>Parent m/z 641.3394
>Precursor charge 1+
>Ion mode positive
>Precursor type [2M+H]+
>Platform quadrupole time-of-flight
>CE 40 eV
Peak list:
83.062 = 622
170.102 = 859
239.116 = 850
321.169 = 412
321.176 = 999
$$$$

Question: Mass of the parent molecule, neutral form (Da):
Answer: 320.1649
Question: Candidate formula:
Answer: C16H21FN4O2
Question: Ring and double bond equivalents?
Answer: 8
Question: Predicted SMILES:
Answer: CC(CNC(=O)NC(C)c1cnn(C)c1)Oc1cccc(F)c1
